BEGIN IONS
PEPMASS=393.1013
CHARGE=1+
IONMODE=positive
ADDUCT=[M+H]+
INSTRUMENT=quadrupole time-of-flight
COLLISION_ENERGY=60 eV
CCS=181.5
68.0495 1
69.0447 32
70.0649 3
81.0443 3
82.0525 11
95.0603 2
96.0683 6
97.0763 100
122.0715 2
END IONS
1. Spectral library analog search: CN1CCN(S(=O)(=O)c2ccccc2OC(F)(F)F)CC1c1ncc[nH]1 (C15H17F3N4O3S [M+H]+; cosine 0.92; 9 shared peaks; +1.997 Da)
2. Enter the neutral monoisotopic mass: 392.0930
3. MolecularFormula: C15H16F4N4O2S
4. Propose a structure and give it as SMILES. CN1CCN(S(=O)(=O)c2cc(C(F)(F)F)ccc2F)CC1c1ncc[nH]1
